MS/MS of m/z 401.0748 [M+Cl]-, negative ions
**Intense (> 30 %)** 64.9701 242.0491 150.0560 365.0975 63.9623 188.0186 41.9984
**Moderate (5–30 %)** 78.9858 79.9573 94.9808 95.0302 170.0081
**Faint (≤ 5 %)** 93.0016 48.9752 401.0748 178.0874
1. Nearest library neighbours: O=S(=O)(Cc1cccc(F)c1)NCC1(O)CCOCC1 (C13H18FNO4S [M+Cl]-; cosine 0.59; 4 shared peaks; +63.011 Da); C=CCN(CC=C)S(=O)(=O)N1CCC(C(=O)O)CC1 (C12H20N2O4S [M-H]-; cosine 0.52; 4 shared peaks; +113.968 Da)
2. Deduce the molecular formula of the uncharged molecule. C17H19FN2O4S
3. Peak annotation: 242.0491 C10H12NO4S-; 150.0560 C8H8NO2-; 64.9701 HO2S-
4. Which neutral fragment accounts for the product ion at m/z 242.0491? C7H7ClFN
5. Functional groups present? amide; methoxy; sulfonamide; benzene ring; aryl fluoride
6. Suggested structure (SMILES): COc1cccc(C(=O)NCCS(=O)(=O)NCc2ccc(F)cc2)c1
7. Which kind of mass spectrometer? Orbitrap ID-X, MSn scans merged into one pseudo-MS2
8. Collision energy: merged NCE 15/20/40/60
